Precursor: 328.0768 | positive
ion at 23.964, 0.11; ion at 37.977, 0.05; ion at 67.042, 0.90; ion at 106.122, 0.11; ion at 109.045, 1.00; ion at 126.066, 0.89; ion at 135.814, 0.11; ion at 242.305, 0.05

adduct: [M+H]+
neutral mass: 327.0689
candidate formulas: C13H14FN3O4S (+1.9 ppm), C8H9F4N7O3 (-2.4 ppm), C16H11ClFN5 (+2.5 ppm), C16H13F4NS (-2.9 ppm), C18H11F2NO3 (-3.6 ppm); 77 CHNOPSFCl formulas within 10 ppm
formula: C13H14FN3O4S
fragments: 126.066 C5H8N3O+, 109.045 C7H6F+
smiles: COC(=O)Cn1cc(NS(=O)(=O)c2cc(C)cc(F)c2)cn1
instrument: Bruker timsTOF Pro 2
collision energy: 40 eV
ccs: 177.4
